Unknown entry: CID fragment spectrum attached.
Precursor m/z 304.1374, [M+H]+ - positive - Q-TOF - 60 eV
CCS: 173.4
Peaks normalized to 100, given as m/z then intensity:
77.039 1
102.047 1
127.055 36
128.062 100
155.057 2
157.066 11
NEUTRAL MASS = 303.1293
PRECURSOR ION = C17H22NO2S+
FRAGMENTS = 157.066 C11H9O+, 128.062 C10H8+, 127.055 C10H7+
FORMULA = C17H21NO2S
RDBE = 8
GROUPS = amide, benzene ring
NAME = 4-(7,8-dihydronaphthalene-2-carbonyl)-2,6-dimethyl-1lambda4-thiomorpholin-1-one
SMILES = CC1CN(C(=O)c2ccc3c(c2)CCC=C3)CC(C)S1=O
